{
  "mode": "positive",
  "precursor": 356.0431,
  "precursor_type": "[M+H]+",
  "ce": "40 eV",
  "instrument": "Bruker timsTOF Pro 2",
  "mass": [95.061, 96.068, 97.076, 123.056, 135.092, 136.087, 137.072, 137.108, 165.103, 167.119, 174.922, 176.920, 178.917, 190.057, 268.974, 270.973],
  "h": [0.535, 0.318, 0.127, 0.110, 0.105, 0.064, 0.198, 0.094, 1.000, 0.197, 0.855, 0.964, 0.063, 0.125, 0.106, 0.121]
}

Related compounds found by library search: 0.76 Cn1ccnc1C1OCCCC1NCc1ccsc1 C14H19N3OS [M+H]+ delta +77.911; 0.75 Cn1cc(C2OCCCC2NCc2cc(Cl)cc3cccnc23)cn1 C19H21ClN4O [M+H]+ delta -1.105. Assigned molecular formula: C14H18BrN3OS. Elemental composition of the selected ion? C14H19BrN3OS+. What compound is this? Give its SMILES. Cn1ccnc1C1OCCCC1NCc1csc(Br)c1.
